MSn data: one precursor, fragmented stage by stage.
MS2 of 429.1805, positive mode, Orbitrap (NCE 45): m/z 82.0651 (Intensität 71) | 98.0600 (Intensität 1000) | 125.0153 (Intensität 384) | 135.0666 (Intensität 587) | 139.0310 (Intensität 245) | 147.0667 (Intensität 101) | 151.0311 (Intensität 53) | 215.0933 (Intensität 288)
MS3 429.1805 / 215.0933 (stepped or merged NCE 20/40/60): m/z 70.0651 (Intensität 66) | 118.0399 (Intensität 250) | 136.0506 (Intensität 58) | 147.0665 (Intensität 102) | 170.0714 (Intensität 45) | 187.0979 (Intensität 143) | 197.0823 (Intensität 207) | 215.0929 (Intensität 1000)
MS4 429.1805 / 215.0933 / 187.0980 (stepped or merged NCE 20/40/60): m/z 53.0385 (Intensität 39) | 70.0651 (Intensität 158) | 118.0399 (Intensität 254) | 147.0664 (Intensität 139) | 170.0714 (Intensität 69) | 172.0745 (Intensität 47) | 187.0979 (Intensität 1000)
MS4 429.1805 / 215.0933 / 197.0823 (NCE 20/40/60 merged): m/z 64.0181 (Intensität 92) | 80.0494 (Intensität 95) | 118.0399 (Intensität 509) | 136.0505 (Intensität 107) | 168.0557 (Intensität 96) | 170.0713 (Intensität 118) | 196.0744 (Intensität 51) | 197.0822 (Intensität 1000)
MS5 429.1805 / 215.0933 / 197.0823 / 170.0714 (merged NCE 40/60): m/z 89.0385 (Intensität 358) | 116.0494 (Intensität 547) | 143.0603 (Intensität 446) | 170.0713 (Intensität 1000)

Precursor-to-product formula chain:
C21H26ClN6O2+, minus C10H15ClN2O gives C11H11N4O+, minus CO gives C10H11N4+
C21H26ClN6O2+, minus C10H15ClN2O gives C11H11N4O+, minus H2O gives C11H9N4+, minus CHN gives C10H8N3+
Give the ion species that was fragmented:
[M+H]+
Write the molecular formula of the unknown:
C21H25ClN6O2
Which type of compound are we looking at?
Organic acids and derivatives > Carboxylic acids and derivatives > Amino acids, peptides, and analogues
Structure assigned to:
capivasertib
Molecular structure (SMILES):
NC1(C(=O)NC(CCO)c2ccc(Cl)cc2)CCN(c2ncnc3[nH]ccc23)CC1
